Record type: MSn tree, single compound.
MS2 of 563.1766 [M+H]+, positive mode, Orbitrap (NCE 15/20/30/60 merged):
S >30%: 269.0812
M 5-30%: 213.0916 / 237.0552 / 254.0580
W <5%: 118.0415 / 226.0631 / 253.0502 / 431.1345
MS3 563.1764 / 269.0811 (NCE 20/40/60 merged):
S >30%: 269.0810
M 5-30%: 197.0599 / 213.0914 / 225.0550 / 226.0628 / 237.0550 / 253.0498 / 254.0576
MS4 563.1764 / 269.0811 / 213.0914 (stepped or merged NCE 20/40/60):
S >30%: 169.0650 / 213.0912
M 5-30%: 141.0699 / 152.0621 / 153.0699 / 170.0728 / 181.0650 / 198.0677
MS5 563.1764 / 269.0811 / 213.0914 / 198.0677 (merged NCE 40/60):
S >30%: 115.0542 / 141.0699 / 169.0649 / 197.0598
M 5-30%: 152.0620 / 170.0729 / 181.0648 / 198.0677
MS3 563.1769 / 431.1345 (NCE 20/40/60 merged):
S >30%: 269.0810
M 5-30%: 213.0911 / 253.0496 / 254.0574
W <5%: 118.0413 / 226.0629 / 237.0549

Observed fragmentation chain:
C27H31O13+, minus C11H18O9 gives C16H13O4+, minus C2O2 gives C14H13O2+, minus CH3 gives C13H10O2+
C27H31O13+, minus C5H8O4 gives C22H23O9+
1. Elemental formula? C27H30O13
2. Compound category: Isoflavonoid O-glycosides
3. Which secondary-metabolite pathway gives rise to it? Shikimates and Phenylpropanoids; Isoflavonoids; Isoflavones
4. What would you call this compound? Glycyroside
5. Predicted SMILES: COc1ccc(-c2coc3cc(OC4OC(CO)C(O)C(O)C4OC4OCC(O)(CO)C4O)ccc3c2=O)cc1
